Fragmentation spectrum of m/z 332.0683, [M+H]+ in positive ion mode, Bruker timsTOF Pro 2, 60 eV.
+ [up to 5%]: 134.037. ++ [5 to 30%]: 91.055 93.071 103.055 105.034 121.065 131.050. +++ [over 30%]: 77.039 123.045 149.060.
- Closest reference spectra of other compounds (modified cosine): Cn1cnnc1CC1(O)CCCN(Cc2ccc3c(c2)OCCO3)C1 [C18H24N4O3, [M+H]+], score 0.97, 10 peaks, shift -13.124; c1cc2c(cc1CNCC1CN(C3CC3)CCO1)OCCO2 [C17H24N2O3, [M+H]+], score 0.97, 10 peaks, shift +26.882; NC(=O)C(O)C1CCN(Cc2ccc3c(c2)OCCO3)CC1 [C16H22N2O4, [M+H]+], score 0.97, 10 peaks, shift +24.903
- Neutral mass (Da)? 331.0602
- Elemental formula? C13H12F3N3O2S
- Which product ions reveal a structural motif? 91.055 = benzyl/tropylium
- Functional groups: benzene ring; trifluoromethyl
- Translate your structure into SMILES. FC(F)(F)Cc1nnc(NCc2ccc3c(c2)OCCO3)s1
